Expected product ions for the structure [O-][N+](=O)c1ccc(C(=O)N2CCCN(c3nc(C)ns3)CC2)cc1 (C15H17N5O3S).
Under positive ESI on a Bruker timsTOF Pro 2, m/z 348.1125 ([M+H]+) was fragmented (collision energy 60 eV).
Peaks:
|m/e|I(rel) (%)|annotation|
|---:|---:|---:|
|76.031|20|C6H4+|
|83.010|2||
|92.026|100||
|104.026|100||
|110.021|6||
|120.022|26||
|128.029|2|C4H6N3S+|
|150.019|32|C7H4NO3+|
CCS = 177.3
